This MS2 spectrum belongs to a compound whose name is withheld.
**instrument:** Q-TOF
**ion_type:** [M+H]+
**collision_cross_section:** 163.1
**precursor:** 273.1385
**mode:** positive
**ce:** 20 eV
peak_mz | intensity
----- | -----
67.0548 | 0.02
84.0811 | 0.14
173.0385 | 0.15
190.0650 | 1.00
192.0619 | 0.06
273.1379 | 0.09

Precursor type [M+H]+; M(neutral) = 273.1385 - 1.0073 = 272.1312 Da.
Formula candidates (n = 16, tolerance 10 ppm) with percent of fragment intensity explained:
C11H17F5N2 +0.1 ppm, 95%
C19H16N2 -0.5 ppm, 95%
C9H14F2N8 +1.0 ppm, 95%
C11H20N4O2S +1.9 ppm, 100%
Final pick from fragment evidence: C11H20N4O2S, at +1.9 ppm, RDBE 4.
Subformula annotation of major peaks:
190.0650 C6H12N3O2S+, loss of C5H9N
173.0385 C6H9N2O2S+, loss of C5H12N2
84.0811 C5H10N+, loss of C6H11N3O2S
Spectrum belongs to N-(2-amino-1-cyclopropylethyl)-1-ethyl-2-methyl-1H-imidazole-4-sulfonamide (C11H20N4O2S); structure given as CCn1cc(S(=O)(=O)NC(CN)C2CC2)nc1C.
